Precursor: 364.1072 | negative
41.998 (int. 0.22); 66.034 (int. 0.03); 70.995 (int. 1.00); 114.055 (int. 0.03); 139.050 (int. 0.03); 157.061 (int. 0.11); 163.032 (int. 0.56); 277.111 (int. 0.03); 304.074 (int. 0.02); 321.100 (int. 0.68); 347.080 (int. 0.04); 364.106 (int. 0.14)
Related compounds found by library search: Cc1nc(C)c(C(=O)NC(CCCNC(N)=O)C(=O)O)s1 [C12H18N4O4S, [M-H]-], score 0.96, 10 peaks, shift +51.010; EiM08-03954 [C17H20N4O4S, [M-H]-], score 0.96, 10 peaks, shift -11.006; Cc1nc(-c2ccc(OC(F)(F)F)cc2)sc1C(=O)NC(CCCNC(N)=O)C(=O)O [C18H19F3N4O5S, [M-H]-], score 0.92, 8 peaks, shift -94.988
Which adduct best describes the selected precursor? [M-H]-
Give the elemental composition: C15H19N5O4S
Precursor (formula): C15H18N5O4S-
Formula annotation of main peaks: 347.080 C15H15N4O4S-, 321.100 C14H17N4O3S-, 163.032 C8H7N2S-, 139.050 C6H7N2O2-, 41.998 CNO-
Which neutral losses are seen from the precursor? H3N (ammonia) to 347.080, CHNO (isocyanic acid) to 321.100
Marker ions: 41.998 = cyanate
Hydrogen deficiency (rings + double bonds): 9
Substance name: EiM08-09953
What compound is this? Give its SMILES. Cc1nc(-n2cccc2)sc1C(=O)NC(CCCNC(N)=O)C(=O)O
Instrument: Orbitrap ID-X
Collision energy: NCE 20/30/60 merged
